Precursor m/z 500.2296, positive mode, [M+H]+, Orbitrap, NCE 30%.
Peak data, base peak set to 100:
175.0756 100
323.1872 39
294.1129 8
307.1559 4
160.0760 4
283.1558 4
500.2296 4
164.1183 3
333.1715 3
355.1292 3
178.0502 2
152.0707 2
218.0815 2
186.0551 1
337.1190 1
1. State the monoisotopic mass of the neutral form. 499.2220
2. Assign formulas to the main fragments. 333.1715 C20H21N4O+; 323.1872 C19H23N4O+; 307.1559 C18H19N4O+; 294.1129 C18H16NO3+; 283.1558 C16H19N4O+; 175.0756 C11H11O2+; 164.1183 C9H14N3+; 160.0760 C10H10NO+
3. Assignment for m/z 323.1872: C19H23N4O+
4. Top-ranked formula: C28H29N5O4
5. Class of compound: Organoheterocyclic compounds > Diazinanes > Piperazines
6. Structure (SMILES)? COc1cccc2c1OC1(C)CC2NC(=O)N1c1cccc(C(=O)N2CCN(c3ccccn3)CC2)c1
